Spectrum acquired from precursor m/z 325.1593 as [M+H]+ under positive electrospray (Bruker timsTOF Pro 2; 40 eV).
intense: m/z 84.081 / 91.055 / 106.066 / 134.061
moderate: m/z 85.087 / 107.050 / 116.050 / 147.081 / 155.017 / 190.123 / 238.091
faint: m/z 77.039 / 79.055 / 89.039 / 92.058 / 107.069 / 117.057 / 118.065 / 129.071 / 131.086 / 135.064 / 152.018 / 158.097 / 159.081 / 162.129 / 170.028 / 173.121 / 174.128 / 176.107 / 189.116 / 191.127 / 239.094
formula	C16H24N2O3S
diagnostic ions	91.055 = benzyl/tropylium, 84.081 = tetrahydropyridinium (piperidine type)
smiles	CCCC(=O)NCc1cccc(S(=O)(=O)N2CCCCC2)c1
